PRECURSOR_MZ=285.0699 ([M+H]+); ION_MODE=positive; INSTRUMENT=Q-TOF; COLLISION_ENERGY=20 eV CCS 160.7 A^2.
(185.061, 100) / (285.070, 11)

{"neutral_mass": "284.0619", "formula": "C15H12N2O2S", "rdbe": "11", "smiles": "COc1cc2ccccc2cc1C(=O)Nc1nccs1"}
